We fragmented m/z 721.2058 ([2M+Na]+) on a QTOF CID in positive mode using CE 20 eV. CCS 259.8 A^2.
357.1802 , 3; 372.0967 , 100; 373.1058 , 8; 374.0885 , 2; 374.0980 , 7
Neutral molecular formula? C14H18F3N3O2S. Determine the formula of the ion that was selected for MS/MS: C28H36F6N6NaO4S2+. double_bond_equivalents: 6.
